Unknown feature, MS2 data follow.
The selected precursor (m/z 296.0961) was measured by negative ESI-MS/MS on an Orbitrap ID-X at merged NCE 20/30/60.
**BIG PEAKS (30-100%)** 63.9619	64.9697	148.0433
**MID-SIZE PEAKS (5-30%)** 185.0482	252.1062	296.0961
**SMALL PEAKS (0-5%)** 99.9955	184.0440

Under [M-H]-, neutral M equals 296.0961 + 1.0073 = 297.1034 Da.
Mass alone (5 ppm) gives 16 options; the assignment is C14H19NO4S, error -0.3 ppm, RDBE 6.
What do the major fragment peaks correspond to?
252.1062 C13H18NO2S-, loss of carbon dioxide (CO2)
148.0433 C5H10NO2S-, loss of C9H8O2
64.9697 HO2S-, loss of C14H17NO2
63.9619 O2S-, loss of C14H18NO2
Q: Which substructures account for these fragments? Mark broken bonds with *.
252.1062 *c1cc(C)c(C)c(S(=O)(=O)NC(C)CC=C)c1
148.0433 *S(=O)(=O)NC(C)CC=C
Confirmed: C=CCC(C)NS(=O)(=O)c1cc(C(=O)O)cc(C)c1C (C14H19NO4S).
